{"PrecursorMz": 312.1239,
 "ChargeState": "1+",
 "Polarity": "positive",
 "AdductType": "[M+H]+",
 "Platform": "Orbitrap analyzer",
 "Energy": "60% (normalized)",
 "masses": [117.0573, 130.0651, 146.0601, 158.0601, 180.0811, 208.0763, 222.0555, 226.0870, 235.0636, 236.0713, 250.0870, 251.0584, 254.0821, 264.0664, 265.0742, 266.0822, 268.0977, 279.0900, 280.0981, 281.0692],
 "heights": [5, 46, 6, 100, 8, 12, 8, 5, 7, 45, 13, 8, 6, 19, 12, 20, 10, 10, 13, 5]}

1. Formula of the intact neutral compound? C18H17NO4
2. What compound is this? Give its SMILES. C(=C1C(=O)Nc2ccccc21)c1c(OC)cc(OC)cc1OC
